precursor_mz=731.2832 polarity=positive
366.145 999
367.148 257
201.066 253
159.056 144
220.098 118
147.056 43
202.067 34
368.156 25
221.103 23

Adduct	[2M+H]+
Neutral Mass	365.1376
Formula	C20H19N3O4
Groups	amide, benzene ring
Smiles	O=C(CCn1ncc(=O)c2ccccc21)Nc1ccc2c(c1)OCCCO2
Instrument	Bruker timsTOF Pro 2
Collision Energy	20/40/60 eV combined
Ccs	249.5
